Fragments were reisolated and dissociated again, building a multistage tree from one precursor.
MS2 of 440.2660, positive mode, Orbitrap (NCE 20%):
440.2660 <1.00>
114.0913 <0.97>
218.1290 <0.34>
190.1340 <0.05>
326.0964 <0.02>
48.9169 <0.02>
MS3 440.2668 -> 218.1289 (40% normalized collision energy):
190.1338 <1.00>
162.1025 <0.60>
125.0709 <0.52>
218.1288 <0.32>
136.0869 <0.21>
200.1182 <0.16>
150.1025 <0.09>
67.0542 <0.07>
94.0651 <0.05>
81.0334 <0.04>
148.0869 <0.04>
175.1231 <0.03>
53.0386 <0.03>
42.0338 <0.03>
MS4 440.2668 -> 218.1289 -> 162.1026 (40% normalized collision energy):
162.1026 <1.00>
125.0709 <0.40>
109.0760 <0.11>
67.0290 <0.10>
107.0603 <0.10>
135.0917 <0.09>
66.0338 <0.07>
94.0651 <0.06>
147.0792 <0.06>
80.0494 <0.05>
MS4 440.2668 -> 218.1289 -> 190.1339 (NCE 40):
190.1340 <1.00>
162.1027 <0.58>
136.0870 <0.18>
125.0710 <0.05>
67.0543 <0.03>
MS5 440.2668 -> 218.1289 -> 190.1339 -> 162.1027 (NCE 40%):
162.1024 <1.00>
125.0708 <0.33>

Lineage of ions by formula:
C24H34N5O3+ -(C12H18N2O2)-> C12H16N3O+ -(C3H4O)-> C9H12N3+
C24H34N5O3+ -(C12H18N2O2)-> C12H16N3O+ -(CO)-> C11H16N3+ -(C2H4)-> C9H12N3+
1. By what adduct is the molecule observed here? [M+H]+
2. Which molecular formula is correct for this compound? C24H33N5O3
3. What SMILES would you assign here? Cc1cc(C)nc(N2CCCC(C(=O)Nc3ccccc3OCCN3CCOCC3)C2)n1
4. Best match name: EiM08-38574
